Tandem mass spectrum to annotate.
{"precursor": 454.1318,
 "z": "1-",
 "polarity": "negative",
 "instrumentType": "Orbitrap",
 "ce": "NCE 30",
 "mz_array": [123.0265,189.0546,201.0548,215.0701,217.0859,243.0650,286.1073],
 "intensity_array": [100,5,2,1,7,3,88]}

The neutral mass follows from [M-H]- as 454.1318 + 1.0073 = 455.1391 Da.
How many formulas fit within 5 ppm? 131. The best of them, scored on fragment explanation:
C18H26N5O5PS -0.3 ppm, 100%
C19H26ClN5O4S -0.7 ppm, 100%
C17H22FN7O5S +0.8 ppm, 100%
C24H25NO6S -2.6 ppm, 100%
Result: C24H25NO6S (-2.6 ppm, RDBE 13). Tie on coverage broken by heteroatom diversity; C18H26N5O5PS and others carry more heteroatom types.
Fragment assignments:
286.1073 C16H16NO4-, loss of C8H8O2S
217.0859 C13H13O3-, loss of C11H11NO3S
189.0546 C11H9O3-, loss of C13H15NO3S
123.0265 C7H7S-, loss of C17H17NO6
Output: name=EiM07-29140; formula=C24H25NO6S; smiles=Cc1c(CCC(=O)NC(CSCc2ccccc2)C(=O)O)c(=O)oc2c(C)c(O)ccc12
